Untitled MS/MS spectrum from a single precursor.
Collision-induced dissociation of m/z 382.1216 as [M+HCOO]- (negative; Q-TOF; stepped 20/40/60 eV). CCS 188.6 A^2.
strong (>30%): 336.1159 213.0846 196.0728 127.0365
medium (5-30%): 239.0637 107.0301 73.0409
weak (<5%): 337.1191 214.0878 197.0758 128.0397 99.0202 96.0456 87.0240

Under [M+HCOO]-, neutral M equals 382.1216 - 44.9982 = 337.1234 Da.
formula_candidates=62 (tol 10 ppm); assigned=C16H17F2N3O3; error=-1.2 ppm; rdbe=9
Assign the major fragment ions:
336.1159 C16H16F2N3O3-, loss of formic acid from the adduct (CH2O2)
239.0637 C11H9F2N2O2-, loss of C6H9NO3
213.0846 C10H11F2N2O-, loss of C7H7NO4
196.0728 C8H10N3O3-, loss of C9H8F2O2
127.0365 C7H5F2-, loss of C10H13N3O5
107.0301 C7H4F-, loss of C10H14FN3O5
73.0409 C2H5N2O-, loss of C15H13F2NO4
Matched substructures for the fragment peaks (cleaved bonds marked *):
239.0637 *C(=O)NCC(=O)NCCc1cc(F)cc(F)c1
213.0846 *NCC(=O)NCCc1cc(F)cc(F)c1
196.0728 *NC(=O)CNC(=O)NCc1ccco1
127.0365 *Cc1cc(F)cc(F)c1
All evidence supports C16H17F2N3O3 with the connectivity O=C(CNC(=O)NCc1ccco1)NCCc1cc(F)cc(F)c1.
